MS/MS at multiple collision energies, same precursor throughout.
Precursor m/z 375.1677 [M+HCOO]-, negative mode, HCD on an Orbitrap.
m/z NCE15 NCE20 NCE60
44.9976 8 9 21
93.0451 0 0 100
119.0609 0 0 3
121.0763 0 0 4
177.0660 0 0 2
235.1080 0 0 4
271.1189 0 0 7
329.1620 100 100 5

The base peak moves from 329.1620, C17H21N4O3-, at the lowest energy to 93.0451, C5H5N2-, at the highest.
{"fragments": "329.1620 C17H21N4O3-, 93.0451 C5H5N2-", "formula": "C17H22N4O3", "smiles": "c1cnc(OCCOC)cc1CNC(=O)C1CCc2nc[nH]c2C1"}
